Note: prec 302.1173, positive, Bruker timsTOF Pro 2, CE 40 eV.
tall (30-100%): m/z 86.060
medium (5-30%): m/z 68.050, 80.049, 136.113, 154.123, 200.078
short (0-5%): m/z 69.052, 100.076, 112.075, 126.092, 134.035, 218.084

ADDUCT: [M+H]+
FORMULA: C12H19N3O4S
GROUPS: alcohol, sulfonamide, pyrrolidine
SMILES: Cc1noc(C2CC(O)CN2S(=O)(=O)CCC2CC2)n1
